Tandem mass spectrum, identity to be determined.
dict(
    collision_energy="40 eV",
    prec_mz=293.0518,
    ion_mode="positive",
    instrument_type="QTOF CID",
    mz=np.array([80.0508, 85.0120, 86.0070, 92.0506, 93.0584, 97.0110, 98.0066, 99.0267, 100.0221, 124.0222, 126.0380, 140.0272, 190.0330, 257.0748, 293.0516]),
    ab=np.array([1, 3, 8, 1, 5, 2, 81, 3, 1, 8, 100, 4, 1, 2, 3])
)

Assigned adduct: [M+H]+. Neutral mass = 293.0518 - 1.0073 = 292.0445 Da.
Neutral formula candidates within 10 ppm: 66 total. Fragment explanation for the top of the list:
C9H10F2N4O3S +1.2 ppm, 99%
C12H12N4OS2 -2.5 ppm, 99%
C14H13ClN2OS +2.8 ppm, 100%
C13H13N2O2PS +3.4 ppm, 99%
Peak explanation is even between C14H13ClN2OS and C12H12N4OS2. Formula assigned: C14H13ClN2OS (+2.8 ppm, RDBE 9).
Fragment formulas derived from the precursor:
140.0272 C7H7ClN+, loss of C7H7NOS
126.0380 C6H8NS+, loss of C8H6ClNO
124.0222 C6H6NS+, loss of C8H8ClNO
98.0066 C4H4NS+, loss of C10H10ClNO
86.0070 C3H4NS+, loss of C11H10ClNO
Portions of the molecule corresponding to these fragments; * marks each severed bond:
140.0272 *Nc1c(C)cccc1Cl
126.0380 *c1cnc(C2CC2)s1
124.0222 *c1cnc(C2CC2)s1
86.0070 *c1cnc(*)s1
Everything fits Cc1cccc(Cl)c1NC(=O)c1cnc(C2CC2)s1, a C14H13ClN2OS molecule.
Heads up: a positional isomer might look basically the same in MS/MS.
